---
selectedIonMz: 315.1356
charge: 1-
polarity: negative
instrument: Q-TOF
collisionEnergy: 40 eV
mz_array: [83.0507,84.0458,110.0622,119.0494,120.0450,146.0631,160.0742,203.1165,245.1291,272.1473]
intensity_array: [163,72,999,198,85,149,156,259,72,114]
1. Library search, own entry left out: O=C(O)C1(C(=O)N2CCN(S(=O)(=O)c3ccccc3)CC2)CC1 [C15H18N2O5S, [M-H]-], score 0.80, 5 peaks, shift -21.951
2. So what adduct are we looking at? [M-H]-
3. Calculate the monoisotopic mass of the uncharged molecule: 316.1423
4. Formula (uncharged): C17H20N2O4
5. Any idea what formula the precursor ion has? C17H19N2O4-
6. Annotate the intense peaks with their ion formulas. 119.0494 C8H7O-; 110.0622 C6H8NO-; 83.0507 C5H7O-
7. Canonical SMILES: O=C(O)c1cccc(C(=O)N2CCCN(C(=O)C3CC3)CC2)c1
